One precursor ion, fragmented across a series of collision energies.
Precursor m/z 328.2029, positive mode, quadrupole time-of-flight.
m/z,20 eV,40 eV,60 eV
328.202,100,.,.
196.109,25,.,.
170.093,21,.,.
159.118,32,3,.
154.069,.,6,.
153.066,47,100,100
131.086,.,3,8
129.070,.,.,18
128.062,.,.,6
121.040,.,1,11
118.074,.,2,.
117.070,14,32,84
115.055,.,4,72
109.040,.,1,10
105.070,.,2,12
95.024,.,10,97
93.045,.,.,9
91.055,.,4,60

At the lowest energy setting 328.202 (C19H26N3O2+) is the base peak; at the highest, 153.066 (C7H9N2O2+) is.
- What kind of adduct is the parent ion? [M+H]+
- MS2 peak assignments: 196.109 C9H14N3O2+, 170.093 C7H12N3O2+, 159.118 C12H15+, 153.066 C7H9N2O2+, 129.070 C10H9+, 121.040 C6H5N2O+, 117.070 C9H9+, 115.055 C9H7+
- Formula: C19H25N3O2
- Structure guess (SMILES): C1(C)CC(c2ccccc2)C(C)N1C(=O)c1ccn(CCOC)n1
